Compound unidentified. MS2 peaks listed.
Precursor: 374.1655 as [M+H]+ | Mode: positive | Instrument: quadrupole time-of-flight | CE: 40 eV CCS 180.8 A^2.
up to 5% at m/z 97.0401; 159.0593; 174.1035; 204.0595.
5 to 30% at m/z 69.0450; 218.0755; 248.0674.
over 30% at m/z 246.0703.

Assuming [M+H]+, subtracting the adduct gives 374.1655 - 1.0073 = 373.1582 Da for the neutral.
74 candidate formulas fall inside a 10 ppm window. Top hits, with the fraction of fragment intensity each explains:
C13H18F3N9O -1.1 ppm, 95%
C16H17F2N9 +1.9 ppm, 95%
C12H22F3N5O5 +2.5 ppm, 95%
C18H23N5O2S +2.6 ppm, 95%
C14H23N5O7 -4.1 ppm, 95%
Fragment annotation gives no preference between C18H23N5O2S and C16H17F2N9; C18H23N5O2S is the formula (+2.6 ppm, RDBE 10).
With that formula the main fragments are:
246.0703 C12H12N3OS+, loss of C6H12N2O
218.0755 C11H12N3S+, loss of C7H12N2O2
69.0450 C3H5N2+, loss of C15H19N3O2S
Fragment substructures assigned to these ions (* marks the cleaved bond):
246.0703 *C(=O)CSc1nnc(C)n1-c1ccccc1C
218.0755 *CSc1nnc(C)n1-c1ccccc1C
Answer: C18H23N5O2S, CC(=O)N1CCN(C(=O)CSc2nnc(C)n2-c2ccccc2C)CC1
